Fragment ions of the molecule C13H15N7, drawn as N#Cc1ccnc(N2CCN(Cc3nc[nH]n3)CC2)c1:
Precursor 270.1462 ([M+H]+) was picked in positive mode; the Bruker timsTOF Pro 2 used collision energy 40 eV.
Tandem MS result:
# M/Z,height,annotation
82.040,6,C3H4N3+
103.030,17,C6H3N2+
119.061,11,C7H7N2+
120.055,5,C6H6N3+
130.041,6,C7H4N3+
132.055,3,C7H6N3+
144.056,8,C8H6N3+
146.072,86,C8H8N3+
170.073,4,C10H8N3+
172.087,100,C10H10N3+
201.115,11,C11H13N4+
